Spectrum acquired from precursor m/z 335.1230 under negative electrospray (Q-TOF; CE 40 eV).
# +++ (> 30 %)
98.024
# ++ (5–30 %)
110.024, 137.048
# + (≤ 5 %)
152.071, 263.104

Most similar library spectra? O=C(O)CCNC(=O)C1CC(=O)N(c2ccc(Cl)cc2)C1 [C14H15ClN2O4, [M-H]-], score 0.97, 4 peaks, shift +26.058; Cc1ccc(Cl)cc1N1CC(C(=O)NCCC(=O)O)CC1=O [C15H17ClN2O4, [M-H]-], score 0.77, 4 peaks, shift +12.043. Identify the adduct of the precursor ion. [M-H]-. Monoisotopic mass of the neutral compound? 336.1321. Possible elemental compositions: C11H24Cl2F2N4O (+2.2 ppm), C16H20N2O6 (-5.5 ppm), C8H22ClFN6O5 (-6.4 ppm); 62 CHNOPSFCl formulas within 10 ppm. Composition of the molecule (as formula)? C16H20N2O6. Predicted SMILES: O=C(O)CCNC(=O)C1CC(=O)N(c2cc(OC)cc(OC)c2)C1.
